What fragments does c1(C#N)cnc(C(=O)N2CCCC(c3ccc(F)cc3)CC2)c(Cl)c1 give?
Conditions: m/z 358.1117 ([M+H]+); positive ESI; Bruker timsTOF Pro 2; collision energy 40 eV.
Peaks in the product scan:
208.0278	2
194.0123	9
182.9965	4
164.9857	65
155.0012	11
149.0770	10
136.9907	100
135.0611	35
133.0459	2
123.0611	16
115.0547	4
109.9799	4
109.0454	43
103.0547	4
81.0707	3
